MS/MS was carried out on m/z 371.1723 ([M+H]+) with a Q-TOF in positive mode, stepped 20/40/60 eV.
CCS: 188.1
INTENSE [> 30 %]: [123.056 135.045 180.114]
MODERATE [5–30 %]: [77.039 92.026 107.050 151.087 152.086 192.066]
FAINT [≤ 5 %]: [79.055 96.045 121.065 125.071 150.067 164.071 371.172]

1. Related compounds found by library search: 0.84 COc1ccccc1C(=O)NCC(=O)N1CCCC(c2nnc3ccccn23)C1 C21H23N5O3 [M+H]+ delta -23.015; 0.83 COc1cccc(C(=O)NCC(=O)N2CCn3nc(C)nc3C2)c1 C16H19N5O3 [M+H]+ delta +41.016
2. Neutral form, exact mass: 370.1641
3. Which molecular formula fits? C19H22N4O4
4. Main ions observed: 180.114 C9H14N3O+; 135.045 C8H7O2+; 123.056 C6H7N2O+
5. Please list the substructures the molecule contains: amide; methoxy; benzene ring; pyrimidine
6. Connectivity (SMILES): CCOc1ncnc2c1CN(C(=O)CNC(=O)c1cccc(OC)c1)CC2
